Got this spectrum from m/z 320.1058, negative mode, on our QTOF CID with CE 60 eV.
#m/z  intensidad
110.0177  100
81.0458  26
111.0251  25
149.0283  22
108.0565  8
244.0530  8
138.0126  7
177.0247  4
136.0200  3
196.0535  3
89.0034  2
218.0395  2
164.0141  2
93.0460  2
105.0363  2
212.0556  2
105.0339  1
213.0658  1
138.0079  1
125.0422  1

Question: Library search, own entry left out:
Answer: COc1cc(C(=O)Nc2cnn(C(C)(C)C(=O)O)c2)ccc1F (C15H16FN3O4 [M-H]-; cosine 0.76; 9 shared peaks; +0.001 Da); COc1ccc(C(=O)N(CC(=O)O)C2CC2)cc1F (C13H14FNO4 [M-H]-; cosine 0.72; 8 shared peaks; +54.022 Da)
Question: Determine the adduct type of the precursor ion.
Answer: [M-H]-
Question: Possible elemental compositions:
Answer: C15H16FN3O4 (+1.8 ppm), C11H23F3NO2PS (-2.6 ppm), C13H21FNO5P (-3.3 ppm); 51 CHNOPSFCl formulas within 10 ppm
Question: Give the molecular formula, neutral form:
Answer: C15H16FN3O4
Question: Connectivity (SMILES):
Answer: c1c(NC(=O)c2ccc(OC)c(F)c2)cnn1C(C)(C)C(=O)O
